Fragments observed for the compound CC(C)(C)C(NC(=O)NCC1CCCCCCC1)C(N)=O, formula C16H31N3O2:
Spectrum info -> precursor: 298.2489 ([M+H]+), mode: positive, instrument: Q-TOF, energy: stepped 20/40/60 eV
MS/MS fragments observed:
+++ (30-100%): 86.0966 [C5H12N+]
++ (5-30%): 69.0704 [C5H9+] 131.1177 [C6H15N2O+] 253.2277 [C15H29N2O+] 281.2229 [C16H29N2O2+]
